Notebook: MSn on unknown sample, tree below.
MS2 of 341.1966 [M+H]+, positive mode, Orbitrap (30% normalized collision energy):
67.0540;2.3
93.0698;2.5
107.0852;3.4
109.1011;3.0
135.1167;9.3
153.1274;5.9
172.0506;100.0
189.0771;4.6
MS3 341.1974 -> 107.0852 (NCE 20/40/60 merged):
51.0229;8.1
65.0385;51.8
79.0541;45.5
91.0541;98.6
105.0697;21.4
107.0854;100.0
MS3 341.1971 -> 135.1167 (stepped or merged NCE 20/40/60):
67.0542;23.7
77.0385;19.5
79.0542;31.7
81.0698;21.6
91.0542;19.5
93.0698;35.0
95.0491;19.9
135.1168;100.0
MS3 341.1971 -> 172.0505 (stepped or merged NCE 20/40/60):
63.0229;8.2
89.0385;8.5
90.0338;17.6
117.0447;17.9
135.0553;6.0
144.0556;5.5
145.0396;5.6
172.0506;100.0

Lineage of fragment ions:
C19H25N4O2+ -(C11H14N4O2)-> C8H11+
C19H25N4O2+ -(C9H10N4O2)-> C10H15+
C19H25N4O2+ -(C10H19NO)-> C9H6N3O+
Top-ranked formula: C19H24N4O2. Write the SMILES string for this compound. O=C(NC1CCOC2(CCCCC2)C1)c1cccnc1-n1cccn1.
